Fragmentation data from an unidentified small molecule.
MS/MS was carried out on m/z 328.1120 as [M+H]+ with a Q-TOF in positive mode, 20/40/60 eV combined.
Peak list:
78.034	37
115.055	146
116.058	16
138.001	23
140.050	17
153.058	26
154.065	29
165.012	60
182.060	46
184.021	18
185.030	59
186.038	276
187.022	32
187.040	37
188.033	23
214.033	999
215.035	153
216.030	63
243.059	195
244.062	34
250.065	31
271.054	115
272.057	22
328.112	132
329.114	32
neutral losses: C6H6 (benzene) to 250.065
formula: C17H17N3O2S
groups: amide; benzene ring; pyridine
smiles: C(NC(=O)c1cccnc1Sc1ccccc1)C(=O)NCC=C
